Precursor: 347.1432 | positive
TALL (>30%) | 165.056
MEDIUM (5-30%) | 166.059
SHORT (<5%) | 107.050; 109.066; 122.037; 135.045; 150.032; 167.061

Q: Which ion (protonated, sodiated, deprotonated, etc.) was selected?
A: [M+H]+
Q: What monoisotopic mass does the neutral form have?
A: 346.1351
Q: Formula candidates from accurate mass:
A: C12H28Cl2N4OS (-0.5 ppm), C18H22N2O3S (+2.3 ppm), C13H29Cl2N2O2P (+4.5 ppm), C18H25ClF2S (+7.4 ppm); 78 CHNOPSFCl formulas within 10 ppm
Q: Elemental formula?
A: C18H22N2O3S
Q: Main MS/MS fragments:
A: 165.056 C9H9O3+, 122.037 C7H6O2+
Q: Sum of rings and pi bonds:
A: 9
Q: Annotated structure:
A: c1(C2CCCN(C(=O)c3ccc(OC)cc3OC)C2)nc(C)cs1
Q: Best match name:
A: 1-(2,4-dimethoxybenzoyl)-3-(4-methyl-1,3-thiazol-2-yl)piperidine
Q: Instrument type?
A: Bruker timsTOF Pro 2
Q: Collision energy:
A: 40 eV
Q: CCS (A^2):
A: 178.2
